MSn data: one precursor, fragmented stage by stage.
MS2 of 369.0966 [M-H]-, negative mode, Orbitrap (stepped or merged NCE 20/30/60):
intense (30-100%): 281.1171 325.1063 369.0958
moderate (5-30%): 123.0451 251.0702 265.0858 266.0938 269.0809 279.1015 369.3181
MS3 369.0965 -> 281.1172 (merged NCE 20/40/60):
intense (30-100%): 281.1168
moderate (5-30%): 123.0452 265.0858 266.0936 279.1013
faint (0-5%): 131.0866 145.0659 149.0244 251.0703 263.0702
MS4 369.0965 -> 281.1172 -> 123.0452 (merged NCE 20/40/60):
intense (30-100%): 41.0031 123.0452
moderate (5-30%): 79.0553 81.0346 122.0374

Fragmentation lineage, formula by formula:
C20H17O7- -(C2O4)-> C18H17O3- -(C11H10O)-> C7H7O2-
Q: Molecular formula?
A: C20H18O7
Q: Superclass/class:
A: Phenylpropanoids and polyketides / Depsides and depsidones
Q: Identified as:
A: aspergillusidone A
Q: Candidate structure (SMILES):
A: CC=C(C)c1c2c(c(C)c(O)c1C(=O)O)OC(=O)c1c(C)cc(O)cc1O2
